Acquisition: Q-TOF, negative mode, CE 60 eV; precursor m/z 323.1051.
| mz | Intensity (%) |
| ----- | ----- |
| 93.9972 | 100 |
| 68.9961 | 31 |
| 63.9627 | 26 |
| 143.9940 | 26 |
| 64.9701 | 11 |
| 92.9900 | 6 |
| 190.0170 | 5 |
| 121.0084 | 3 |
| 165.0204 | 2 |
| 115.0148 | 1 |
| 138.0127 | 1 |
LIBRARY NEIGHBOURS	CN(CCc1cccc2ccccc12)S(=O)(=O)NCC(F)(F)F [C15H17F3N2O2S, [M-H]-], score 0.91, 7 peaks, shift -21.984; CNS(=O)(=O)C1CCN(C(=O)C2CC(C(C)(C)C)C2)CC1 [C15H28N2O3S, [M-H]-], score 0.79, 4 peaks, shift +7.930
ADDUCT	[M-H]-
FORMULA	C13H19F3N2O2S
RDBE	4
SMILES	c1cc(C)ccc1CC(C)N(C)S(=O)(=O)NCC(F)(F)F
